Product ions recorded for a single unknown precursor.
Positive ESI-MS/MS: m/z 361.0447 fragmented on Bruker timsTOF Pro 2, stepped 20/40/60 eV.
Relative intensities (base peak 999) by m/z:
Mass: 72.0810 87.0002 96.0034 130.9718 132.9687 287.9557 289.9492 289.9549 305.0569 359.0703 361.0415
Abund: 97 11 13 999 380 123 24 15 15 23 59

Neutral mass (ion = [M+H]+): 361.0447 - 1.0073 = 360.0374 Da.
Elemental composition C14H17ClN2O3S2 (+1.4 ppm, RDBE 7), picked from 173 formulas within 10 ppm.
Top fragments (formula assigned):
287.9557 C10H7ClNO3S2+, loss of diethylamine (C4H11N)
130.9718 C5H4ClS+, loss of C9H14N2O3S
72.0810 C4H10N+, loss of C10H8ClNO3S2
Give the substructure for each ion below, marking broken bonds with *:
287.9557 *S(=O)(=O)c1ccc(=O)n(Cc2ccc(Cl)s2)c1
130.9718 *Cc1ccc(Cl)s1
72.0810 *N(CC)CC
The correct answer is 1-[(5-chlorothiophen-2-yl)methyl]-N,N-diethyl-6-oxo-1,6-dihydropyridine-3-sulfonamide, C14H17ClN2O3S2, SMILES O=S(=O)(c1ccc(=O)n(Cc2ccc(Cl)s2)c1)N(CC)CC.
